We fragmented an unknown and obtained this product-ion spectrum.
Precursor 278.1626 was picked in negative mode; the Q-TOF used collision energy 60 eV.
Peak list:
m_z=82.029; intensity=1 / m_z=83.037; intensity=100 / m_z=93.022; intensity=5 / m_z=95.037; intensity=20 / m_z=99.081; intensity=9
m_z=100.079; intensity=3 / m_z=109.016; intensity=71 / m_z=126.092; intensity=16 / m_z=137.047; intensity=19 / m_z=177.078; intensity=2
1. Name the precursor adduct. [M-H]-
2. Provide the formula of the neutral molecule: C13H21N5O2
3. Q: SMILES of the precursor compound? CC(C)(C)C(=O)N1CCCC(C(=O)Nc2nnc[nH]2)C1
